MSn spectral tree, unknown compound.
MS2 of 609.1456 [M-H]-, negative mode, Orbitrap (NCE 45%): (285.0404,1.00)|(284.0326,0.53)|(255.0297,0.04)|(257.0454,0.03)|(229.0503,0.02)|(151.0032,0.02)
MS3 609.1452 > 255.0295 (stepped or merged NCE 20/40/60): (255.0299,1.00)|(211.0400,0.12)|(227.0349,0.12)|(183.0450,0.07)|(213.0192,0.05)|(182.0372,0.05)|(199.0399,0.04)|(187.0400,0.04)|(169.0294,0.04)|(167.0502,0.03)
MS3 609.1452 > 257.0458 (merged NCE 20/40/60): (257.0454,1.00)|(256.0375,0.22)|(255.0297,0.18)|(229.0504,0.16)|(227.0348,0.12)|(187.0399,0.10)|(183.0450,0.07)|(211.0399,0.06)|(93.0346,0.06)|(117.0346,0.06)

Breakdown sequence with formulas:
C27H29O16- -(C13H22O11)-> C14H7O5-
C27H29O16- -(C13H20O11)-> C14H9O5-
Neutral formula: C27H30O16
Compound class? Flavonoids
Chemical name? Kaempferol 3-O-gentiobioside
SMILES: O=c1c(OC2OC(COC3OC(CO)C(O)C(O)C3O)C(O)C(O)C2O)c(-c2ccc(O)cc2)oc2cc(O)cc(O)c12
